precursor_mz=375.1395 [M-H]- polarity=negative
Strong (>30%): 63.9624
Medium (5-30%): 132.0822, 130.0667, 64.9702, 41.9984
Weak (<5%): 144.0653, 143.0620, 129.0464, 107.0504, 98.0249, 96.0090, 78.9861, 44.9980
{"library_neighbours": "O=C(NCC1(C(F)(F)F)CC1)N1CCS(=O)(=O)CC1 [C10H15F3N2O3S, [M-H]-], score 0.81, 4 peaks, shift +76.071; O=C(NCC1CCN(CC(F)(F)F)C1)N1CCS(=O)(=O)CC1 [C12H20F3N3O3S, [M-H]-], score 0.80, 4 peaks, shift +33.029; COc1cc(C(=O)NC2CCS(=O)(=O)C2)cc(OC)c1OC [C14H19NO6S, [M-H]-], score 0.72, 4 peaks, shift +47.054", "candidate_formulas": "C18H22FN4O2P (+0.9 ppm), C15H31F2O2PS2 (-0.9 ppm), C19H24N2O4S (+2.9 ppm), C11H20N8O7 (+3.4 ppm); 57 CHNOPSFCl formulas within 5 ppm", "formula": "C19H24N2O4S", "fragments": "132.0822 C9H10N-; 130.0667 C9H8N-; 129.0464 C8H5N2-; 107.0504 C7H7O-; 98.0249 C4H4NO2-; 64.9702 HO2S-; 63.9624 O2S-; 41.9984 CNO-", "smiles": "O=C(NCC(=O)N1CCCc2ccccc21)C1CC12CCS(=O)(=O)CC2", "instrument": "Orbitrap ID-X", "collision_energy": "NCE 60"}
